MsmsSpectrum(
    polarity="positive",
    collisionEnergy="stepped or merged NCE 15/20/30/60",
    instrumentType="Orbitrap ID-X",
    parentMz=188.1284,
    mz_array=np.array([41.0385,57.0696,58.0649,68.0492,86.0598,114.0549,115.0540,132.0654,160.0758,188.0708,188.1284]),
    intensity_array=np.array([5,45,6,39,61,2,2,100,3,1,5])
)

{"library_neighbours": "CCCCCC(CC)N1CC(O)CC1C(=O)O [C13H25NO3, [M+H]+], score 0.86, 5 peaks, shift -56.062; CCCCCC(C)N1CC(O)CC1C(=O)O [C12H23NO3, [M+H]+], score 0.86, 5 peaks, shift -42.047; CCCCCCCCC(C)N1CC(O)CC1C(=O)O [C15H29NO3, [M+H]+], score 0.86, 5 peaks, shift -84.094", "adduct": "[M+H]+", "neutral_mass": "187.1208", "candidate_formulas": "C9H17NO3 (+1.5 ppm)", "formula": "C9H17NO3", "name": "H-Hyp(tBu)-OH", "smiles": "CC(C)(C)OC1CNC(C(=O)O)C1"}
